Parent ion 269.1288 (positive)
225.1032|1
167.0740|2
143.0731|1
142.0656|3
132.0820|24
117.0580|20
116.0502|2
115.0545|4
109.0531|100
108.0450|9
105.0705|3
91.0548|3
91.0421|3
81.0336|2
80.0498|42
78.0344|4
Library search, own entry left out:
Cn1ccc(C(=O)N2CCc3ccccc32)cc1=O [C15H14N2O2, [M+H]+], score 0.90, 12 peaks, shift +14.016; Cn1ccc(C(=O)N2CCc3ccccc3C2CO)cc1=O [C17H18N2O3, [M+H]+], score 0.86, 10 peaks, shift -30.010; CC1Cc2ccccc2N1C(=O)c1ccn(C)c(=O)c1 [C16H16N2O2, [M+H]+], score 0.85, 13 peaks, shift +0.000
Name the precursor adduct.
[M+H]+
What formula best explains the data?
C16H16N2O2
Main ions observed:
142.0656 C10H8N+, 132.0820 C9H10N+, 117.0580 C8H7N+, 115.0545 C9H7+, 109.0531 C6H7NO+, 108.0450 C6H6NO+, 80.0498 C5H6N+, 78.0344 C5H4N+
Substructure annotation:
amide; benzene ring; pyridine
In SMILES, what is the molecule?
Cc1cccc2c1CCN2C(=O)c1ccn(C)c(=O)c1
Instrument:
Bruker timsTOF Pro 2
Which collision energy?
60 eV
Collision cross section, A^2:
166.4
